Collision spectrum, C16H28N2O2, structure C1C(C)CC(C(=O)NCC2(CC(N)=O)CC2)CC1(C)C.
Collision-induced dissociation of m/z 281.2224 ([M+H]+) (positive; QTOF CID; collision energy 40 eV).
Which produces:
69.071 24 C5H9+
83.086 57 C6H11+
94.066 3 C6H8N+
95.050 5 C6H7O+
111.093 24 C6H11N2+
112.077 100 C6H10NO+
125.133 28 C9H17+
170.155 12 C10H20NO+
CCS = 174.9
